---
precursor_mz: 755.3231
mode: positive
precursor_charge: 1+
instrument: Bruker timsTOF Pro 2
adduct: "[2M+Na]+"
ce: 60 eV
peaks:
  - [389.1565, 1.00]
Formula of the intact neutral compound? C18H21F3N4O. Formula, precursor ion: C36H42F6N8NaO2+.
